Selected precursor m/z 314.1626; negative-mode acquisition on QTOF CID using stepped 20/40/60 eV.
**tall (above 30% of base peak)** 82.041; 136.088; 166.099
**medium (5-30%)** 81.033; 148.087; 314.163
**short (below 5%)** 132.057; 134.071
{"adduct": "[M-H]-", "neutral_mass": "315.1695", "formula": "C16H21N5O2", "smiles": "CC(NC(=O)Nc1ccnn1CC1CCOC1)c1ccccn1", "name": "3-{1-[(oxolan-3-yl)methyl]-1H-pyrazol-5-yl}-1-[1-(pyridin-2-yl)ethyl]urea"}
